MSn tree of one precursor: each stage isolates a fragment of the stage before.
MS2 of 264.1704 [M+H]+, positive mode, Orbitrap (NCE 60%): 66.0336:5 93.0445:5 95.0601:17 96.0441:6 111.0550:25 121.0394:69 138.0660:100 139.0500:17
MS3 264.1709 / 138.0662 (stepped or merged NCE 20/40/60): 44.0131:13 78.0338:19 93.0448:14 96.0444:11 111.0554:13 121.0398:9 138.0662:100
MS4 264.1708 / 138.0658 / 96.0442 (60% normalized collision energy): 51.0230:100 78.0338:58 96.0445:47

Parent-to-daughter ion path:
C14H22N3O2+, minus C8H14O gives C6H8N3O+, minus CH2N2 gives C5H6NO+
FORMULA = C14H21N3O2
SMILES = N(c1ccc(C(=O)NC2(C)CCOC2)cn1)C(C)C
